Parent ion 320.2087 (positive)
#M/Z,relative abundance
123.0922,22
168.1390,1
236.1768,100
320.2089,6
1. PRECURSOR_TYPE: [M+H]+
2. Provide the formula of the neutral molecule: C16H25N5O2
3. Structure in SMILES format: Cc1noc(C(NC(C)CCn2cccn2)C2CCOCC2)n1
4. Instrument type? Bruker timsTOF Pro 2
5. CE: 20 eV
6. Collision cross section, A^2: 174.1
